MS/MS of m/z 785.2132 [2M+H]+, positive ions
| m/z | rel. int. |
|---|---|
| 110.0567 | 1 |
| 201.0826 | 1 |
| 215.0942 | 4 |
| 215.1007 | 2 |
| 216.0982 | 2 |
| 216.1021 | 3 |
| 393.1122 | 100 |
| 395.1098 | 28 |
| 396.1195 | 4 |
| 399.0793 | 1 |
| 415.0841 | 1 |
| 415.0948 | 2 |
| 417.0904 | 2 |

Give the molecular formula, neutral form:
C21H17ClN4O2
Substructures:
amide, benzene ring, aryl chloride
SMILES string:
Cn1cnnc1-c1cccc(NC(=O)COc2ccc(Cl)c3ccccc23)c1
Which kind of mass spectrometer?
Bruker timsTOF Pro 2
Energy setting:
40 eV
CCS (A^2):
267.4
